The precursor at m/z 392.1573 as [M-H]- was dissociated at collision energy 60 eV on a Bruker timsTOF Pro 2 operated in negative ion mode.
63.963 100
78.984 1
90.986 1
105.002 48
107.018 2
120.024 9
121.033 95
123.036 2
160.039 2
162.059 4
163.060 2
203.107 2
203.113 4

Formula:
C17H31NO5S2
Fragment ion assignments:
203.113 C10H19O2S-, 121.033 C4H9O2S-, 120.024 C4H8O2S-, 105.002 C3H5O2S-, 63.963 O2S-
Contained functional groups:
amide; sulfone
Output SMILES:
CC(C)C(C(=O)N1CCC(C)S(=O)(=O)CC1)S(=O)(=O)C1CCCCC1
What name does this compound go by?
4-[2-(cyclohexanesulfonyl)-3-methylbutanoyl]-7-methyl-1lambda6,4-thiazepane-1,1-dione
